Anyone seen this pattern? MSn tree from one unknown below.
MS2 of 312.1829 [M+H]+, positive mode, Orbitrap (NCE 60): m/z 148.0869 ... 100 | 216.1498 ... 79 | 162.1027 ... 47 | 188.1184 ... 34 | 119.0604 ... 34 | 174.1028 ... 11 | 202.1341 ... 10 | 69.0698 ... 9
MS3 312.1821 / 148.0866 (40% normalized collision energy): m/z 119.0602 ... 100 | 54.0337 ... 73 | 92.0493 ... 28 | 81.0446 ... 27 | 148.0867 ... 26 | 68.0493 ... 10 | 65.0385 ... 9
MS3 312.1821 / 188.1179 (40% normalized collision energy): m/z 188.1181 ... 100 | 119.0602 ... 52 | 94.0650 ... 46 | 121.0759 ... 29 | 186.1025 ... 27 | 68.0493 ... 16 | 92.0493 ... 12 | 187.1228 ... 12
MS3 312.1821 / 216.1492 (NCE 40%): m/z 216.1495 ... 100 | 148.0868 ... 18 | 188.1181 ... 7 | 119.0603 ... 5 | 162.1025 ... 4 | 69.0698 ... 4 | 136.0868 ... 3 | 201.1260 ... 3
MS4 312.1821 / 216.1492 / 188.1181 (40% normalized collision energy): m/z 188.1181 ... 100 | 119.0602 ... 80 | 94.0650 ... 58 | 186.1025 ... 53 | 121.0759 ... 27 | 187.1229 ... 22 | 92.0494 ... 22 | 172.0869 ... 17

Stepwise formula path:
C17H22N5O+, minus C9H12N2O gives C8H10N3+
C17H22N5O+, minus C6H8N2O gives C11H14N3+
C17H22N5O+, minus C4H4N2O gives C13H18N3+, minus C2H4 gives C11H14N3+
Neutral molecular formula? C17H21N5O
SMILES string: c1cnc(OCC2CCN(c3ccnc(C4CC4)n3)CC2)cn1
